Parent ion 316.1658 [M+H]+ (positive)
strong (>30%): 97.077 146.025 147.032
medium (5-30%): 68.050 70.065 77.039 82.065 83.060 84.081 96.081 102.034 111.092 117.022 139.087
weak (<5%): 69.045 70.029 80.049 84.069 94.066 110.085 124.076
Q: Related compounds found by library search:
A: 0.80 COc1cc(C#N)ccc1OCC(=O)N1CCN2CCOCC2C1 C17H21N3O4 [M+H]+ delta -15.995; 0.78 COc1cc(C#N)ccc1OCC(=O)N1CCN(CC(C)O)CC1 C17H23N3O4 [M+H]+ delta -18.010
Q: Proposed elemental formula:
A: C17H21N3O3
Q: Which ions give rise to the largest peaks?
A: 147.032 C8H5NO2+; 146.025 C8H4NO2+; 97.077 C5H9N2+
Q: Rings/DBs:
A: 9
Q: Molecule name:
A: 4-[2-(4-cyclopropylpiperazin-1-yl)-2-oxoethoxy]-3-methoxybenzonitrile
Q: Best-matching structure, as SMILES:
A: COc1cc(C#N)ccc1OCC(=O)N1CCN(C2CC2)CC1
Q: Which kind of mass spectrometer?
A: Bruker timsTOF Pro 2
Q: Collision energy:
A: 60 eV
Q: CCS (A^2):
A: 176.7
